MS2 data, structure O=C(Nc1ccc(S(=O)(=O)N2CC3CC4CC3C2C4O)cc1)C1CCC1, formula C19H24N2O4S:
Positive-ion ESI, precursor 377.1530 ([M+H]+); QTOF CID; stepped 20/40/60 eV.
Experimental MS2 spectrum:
377.153 100
359.144 27
238.054 36
174.093 14
156.012 19
146.061 24
140.108 4
138.092 24
122.097 18
118.066 2
111.105 5
110.097 5
108.045 12
92.050 8
80.050 4
CCS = 193.5
